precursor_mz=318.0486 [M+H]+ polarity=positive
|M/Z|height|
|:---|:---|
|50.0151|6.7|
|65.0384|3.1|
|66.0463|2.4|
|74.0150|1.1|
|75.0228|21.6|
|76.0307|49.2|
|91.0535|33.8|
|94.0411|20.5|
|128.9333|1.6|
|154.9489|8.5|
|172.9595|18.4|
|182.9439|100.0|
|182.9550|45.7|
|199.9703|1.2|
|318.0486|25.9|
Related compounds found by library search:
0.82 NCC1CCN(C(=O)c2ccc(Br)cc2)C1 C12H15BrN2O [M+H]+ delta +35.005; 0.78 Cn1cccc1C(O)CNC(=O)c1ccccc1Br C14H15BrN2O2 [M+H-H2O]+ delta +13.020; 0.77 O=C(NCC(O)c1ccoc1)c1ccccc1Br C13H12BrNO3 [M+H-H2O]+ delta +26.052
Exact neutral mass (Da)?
317.0415
Molecular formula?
C16H16BrNO
Can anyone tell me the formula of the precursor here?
C16H17BrNO+
What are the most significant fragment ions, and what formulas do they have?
182.9439 C7H4BrO+, 154.9489 C6H4Br+, 91.0535 C7H7+, 76.0307 C6H4+, 75.0228 C6H3+
List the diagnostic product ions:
91.0535 = benzyl/tropylium
Tentative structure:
O=C(NCCCc1ccccc1)c1ccccc1Br
Instrument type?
Orbitrap ID-X, MSn scans merged into one pseudo-MS2
Collision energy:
merged NCE 20/30/40/60
